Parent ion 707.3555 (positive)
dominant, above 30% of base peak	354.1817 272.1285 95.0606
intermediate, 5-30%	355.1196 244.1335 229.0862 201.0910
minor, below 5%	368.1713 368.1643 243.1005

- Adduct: [2M+H]+
- Exact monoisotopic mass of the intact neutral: 353.1739
- So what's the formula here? C20H23N3O3
- Can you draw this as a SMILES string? CN(Cc1cnn(C)c1)C(=O)COc1ccc2oc3c(c2c1)CCCC3
- Instrument: Bruker timsTOF Pro 2
- Which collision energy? 40 eV
- CCS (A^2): 260.1
